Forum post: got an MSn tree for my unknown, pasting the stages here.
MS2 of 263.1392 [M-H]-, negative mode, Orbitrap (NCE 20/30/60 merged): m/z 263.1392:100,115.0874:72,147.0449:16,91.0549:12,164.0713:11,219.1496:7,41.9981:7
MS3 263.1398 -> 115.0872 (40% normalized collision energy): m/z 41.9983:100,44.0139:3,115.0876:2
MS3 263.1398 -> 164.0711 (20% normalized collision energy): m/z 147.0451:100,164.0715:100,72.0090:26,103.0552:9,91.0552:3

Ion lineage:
C14H19N2O3- -(C9H8O2)-> C5H11N2O-
C14H19N2O3- -(C5H9NO)-> C9H10NO2-
Question: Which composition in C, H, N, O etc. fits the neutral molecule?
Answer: C14H20N2O3
Question: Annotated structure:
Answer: CC(C)C(N)C(=O)NC(Cc1ccccc1)C(=O)O
Question: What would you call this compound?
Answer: H-val-phe-oh
